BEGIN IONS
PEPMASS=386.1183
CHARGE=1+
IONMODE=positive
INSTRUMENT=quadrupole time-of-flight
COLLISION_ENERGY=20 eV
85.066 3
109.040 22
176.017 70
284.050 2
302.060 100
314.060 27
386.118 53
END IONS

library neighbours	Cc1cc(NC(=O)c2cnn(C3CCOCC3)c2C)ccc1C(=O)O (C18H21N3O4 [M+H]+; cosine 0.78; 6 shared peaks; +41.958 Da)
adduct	[M+H]+
neutral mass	385.1096
candidate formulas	C12H24F4NO4PS (+2.7 ppm), C19H19N3O4S (+3.6 ppm), C13H24FN3O5S2 (-8.1 ppm), C10H21Cl2N9O3 (-8.9 ppm), C15H19F4NO6 (-9.9 ppm); 139 CHNOPSFCl formulas within 10 ppm
formula	C19H19N3O4S
fragments	314.060 C15H12N3O3S+, 302.060 C14H12N3O3S+, 176.017 C9H6NOS+
rdbe	12
smiles	Cc1cc(C(=O)Nc2ccc3sc(C(=O)O)cc3c2)n(C2CCOCC2)n1
name	5-[3-methyl-1-(oxan-4-yl)-1H-pyrazole-5-amido]-1-benzothiophene-2-carboxylic acid
